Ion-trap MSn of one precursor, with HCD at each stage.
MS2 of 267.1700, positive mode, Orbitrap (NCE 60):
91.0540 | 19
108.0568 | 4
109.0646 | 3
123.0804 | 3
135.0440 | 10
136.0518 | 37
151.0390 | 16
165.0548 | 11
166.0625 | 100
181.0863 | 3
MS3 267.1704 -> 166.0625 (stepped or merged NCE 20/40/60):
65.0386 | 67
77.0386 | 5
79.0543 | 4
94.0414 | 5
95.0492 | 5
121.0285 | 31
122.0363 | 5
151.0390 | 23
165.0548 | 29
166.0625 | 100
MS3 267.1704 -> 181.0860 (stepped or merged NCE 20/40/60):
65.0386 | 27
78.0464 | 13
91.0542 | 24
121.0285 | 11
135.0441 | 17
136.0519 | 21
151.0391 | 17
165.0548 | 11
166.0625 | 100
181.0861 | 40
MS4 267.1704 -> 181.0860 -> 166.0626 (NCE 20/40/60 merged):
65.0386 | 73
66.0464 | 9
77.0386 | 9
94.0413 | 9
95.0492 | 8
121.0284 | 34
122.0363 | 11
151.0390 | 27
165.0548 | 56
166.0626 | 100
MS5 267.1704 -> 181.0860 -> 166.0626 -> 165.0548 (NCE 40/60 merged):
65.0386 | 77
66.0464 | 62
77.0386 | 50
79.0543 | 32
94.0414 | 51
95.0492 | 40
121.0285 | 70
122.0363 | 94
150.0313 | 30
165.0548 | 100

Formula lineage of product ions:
C14H23N2O3+ -(C5H13N2)-> C9H10O3+
C14H23N2O3+ -(C4H10N2)-> C10H13O3+ -(CH3)-> C9H10O3+ -(H)-> C9H9O3+
Which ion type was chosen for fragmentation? [M+H]+
Formula: C14H22N2O3
To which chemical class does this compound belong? Benzenoids > Benzene and substituted derivatives > Phenylmethylamines
Compound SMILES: COc1ccc(CN2CCNCC2)c(OC)c1OC
Compound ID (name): Trimetazidine
